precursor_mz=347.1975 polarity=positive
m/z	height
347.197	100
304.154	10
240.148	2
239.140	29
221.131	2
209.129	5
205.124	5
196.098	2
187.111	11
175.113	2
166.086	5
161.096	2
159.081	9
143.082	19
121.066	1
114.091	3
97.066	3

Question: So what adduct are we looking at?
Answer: [M+H]+
Question: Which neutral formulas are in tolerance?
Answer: C20H22N6 (-1.1 ppm), C10H28FN6O4P (+2.5 ppm), C19H26N2O4 (+2.8 ppm), C18H29F2O2P (+8.4 ppm); 39 CHNOPSFCl formulas within 10 ppm
Question: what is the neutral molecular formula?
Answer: C19H26N2O4
Question: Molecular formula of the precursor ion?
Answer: C19H27N2O4+
Question: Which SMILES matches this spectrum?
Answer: N(CC1(c2ccc(OC)cc2)CCOCC1)C(=O)C1CC(=O)N(C)C1
Question: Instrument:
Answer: Bruker timsTOF Pro 2
Question: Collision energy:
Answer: 20 eV
Question: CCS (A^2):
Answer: 175.2
